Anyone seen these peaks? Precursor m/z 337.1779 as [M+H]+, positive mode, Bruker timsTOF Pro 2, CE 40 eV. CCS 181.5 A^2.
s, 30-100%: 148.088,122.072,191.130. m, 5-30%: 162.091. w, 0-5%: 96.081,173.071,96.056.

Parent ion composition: C18H21N6O+. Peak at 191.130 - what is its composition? C10H15N4+. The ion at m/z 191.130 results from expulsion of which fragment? C8H6N2O. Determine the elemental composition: C18H20N6O. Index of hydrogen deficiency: 12. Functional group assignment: tertiary amine, aniline nitrogen, benzene ring, piperazine, pyrimidine. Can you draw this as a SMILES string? CC(c1nc2ccccc2c(=O)[nH]1)N1CCN(c2ncccn2)CC1.
